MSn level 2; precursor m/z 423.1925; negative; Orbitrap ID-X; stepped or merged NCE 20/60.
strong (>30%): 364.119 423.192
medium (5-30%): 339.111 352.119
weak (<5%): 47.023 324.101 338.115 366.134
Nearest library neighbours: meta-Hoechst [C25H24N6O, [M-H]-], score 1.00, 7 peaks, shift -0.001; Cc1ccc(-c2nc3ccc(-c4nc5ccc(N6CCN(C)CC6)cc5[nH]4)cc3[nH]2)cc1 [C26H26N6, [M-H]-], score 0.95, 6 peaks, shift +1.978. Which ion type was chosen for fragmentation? [M-H]-. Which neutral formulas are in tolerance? C19H28F4N2O4 (+3.0 ppm), C25H24N6O (-3.3 ppm), C15H27F3N8OS (+4.0 ppm); 65 CHNOPSFCl formulas within 5 ppm. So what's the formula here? C25H24N6O. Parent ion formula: C25H23N6O-. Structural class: Phenylbenzimidazoles. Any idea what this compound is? Pibenzimol. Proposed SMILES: CN1CCN(c2ccc3nc(-c4ccc5nc(-c6ccc(O)cc6)[nH]c5c4)[nH]c3c2)CC1.
